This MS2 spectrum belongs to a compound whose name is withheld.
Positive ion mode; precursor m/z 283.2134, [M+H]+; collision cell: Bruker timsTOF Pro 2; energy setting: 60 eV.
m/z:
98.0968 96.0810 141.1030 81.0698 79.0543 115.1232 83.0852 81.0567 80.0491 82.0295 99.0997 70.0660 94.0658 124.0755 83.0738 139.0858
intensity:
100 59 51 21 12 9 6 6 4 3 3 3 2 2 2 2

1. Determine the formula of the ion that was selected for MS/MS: C14H27N4O2+
2. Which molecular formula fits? C14H26N4O2
3. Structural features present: urea, piperidine
4. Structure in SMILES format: NC(=O)NCC1CCCN(C(=O)NC2CCCCC2)C1
5. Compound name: 3-[(carbamoylamino)methyl]-N-cyclohexylpiperidine-1-carboxamide
